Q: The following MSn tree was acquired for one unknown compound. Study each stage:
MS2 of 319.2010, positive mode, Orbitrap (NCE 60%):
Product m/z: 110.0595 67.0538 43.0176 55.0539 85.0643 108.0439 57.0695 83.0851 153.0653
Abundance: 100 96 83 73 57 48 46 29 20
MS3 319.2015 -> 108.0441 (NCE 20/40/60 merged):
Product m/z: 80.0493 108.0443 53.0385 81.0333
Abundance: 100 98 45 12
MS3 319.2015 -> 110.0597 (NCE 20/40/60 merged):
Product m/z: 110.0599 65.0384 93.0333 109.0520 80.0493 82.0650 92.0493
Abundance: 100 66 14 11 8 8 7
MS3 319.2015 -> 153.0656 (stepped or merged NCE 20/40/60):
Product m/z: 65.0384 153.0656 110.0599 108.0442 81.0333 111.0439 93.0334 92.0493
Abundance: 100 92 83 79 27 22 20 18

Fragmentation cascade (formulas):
C18H27N2O3+ -(C12H21NO2)-> C6H6NO+
C18H27N2O3+ -(C12H19NO2)-> C6H8NO+
C18H27N2O3+ -(C11H18O)-> C7H9N2O2+
ADDUCT: [M+H]+
FORMULA: C18H26N2O3
SMILES: O=C(Nc1ccc(OCC2CCCO2)cc1)NC1CCCCC1
